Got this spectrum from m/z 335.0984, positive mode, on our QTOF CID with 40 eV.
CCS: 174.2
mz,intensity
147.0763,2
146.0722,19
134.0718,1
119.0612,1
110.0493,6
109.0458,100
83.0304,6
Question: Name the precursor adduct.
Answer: [M+H]+
Question: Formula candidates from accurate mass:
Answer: C13H22Cl2F2O3 (-0.8 ppm), C15H15FN4O2S (+3.4 ppm), C8H23N4O4PS2 (+3.9 ppm), C11H24Cl2N2O3S (+7.9 ppm); 88 CHNOPSFCl formulas within 10 ppm
Question: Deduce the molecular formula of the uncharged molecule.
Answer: C15H15FN4O2S
Question: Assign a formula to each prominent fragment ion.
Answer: 109.0458 C7H6F+
Question: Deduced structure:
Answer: N#Cc1cccnc1NCCNS(=O)(=O)Cc1cccc(F)c1
Question: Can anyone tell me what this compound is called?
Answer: N-{2-[(3-cyanopyridin-2-yl)amino]ethyl}-1-(3-fluorophenyl)methanesulfonamide
